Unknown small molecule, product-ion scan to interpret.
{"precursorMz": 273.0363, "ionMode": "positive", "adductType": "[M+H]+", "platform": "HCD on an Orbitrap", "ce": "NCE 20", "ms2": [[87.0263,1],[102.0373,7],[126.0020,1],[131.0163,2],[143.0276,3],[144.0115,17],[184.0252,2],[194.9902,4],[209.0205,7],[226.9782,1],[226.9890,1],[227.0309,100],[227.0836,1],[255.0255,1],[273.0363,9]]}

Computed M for [M+H]+: 273.0363 - 1.0073 = 272.0290
Only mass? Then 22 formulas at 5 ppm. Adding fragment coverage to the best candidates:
C10H12N2O3S2 +0.3 ppm, 95%
C6H8F3N4O3P +1.5 ppm, 76%
C9H14ClFO4S +1.8 ppm, 76%
The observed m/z 102.0373 matches C4H8NS+, which is contained in C10H12N2O3S2 and absent from C6H8F3N4O3P.
Assigned: C10H12N2O3S2; ppm error +0.3; rings + double bonds 6.
Diagnostic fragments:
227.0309 C9H11N2OS2+, loss of formic acid (or H2O + CO) (CH2O2)
209.0205 C9H9N2S2+, loss of CH4O3
144.0115 C5H6NO2S+, loss of C5H7NOS
143.0276 C5H7N2OS+, loss of C5H6O2S
102.0373 C4H8NS+, loss of C6H5NO3S
Portions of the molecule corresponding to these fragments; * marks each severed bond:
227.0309 *C1(NC(=O)c2csc(C)n2)CCSC1
144.0115 *NC1(C(=O)O)CCSC1
143.0276 *NC(=O)c1csc(C)n1
102.0373 *NC1(*)CCSC1
The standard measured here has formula C10H12N2O3S2 and structure Cc1nc(C(=O)NC2(C(=O)O)CCSC2)cs1.
